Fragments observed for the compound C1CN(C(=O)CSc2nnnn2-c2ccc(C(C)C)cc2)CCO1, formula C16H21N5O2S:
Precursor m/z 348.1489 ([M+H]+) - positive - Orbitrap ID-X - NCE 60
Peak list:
- Intense (30-100%): 118.032 [C4H8NOS+]
- Moderate (5-30%): 56.049 [C3H6N+], 70.028 [C3H4NO+], 86.060 [C4H8NO+], 88.021 [C3H6NS+], 90.037 [C3H8NS+], 114.055 [C5H8NO2+], 163.032
